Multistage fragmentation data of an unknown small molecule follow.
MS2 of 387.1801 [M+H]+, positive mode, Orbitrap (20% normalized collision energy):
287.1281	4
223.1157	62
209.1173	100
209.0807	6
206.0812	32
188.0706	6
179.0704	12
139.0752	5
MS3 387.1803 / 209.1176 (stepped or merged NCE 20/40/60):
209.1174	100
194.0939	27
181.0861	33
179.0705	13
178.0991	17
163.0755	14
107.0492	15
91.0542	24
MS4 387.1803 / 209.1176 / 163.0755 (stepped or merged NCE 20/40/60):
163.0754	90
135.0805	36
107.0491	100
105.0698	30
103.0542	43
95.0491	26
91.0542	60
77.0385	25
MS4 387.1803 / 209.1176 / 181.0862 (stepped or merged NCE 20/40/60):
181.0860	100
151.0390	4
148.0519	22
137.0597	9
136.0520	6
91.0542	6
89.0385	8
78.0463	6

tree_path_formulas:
C22H27O6+, minus C10H10O3 gives C12H17O3+, minus C2H6O gives C10H11O2+
C22H27O6+, minus C10H10O3 gives C12H17O3+, minus C2H4 gives C10H13O3+
- So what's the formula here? C22H26O6
- What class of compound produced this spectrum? Cinnamaldehydes
- Propose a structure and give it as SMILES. COc1cc(C=CC=O)ccc1OC(C)Cc1cc(OC)c(OC)c(OC)c1
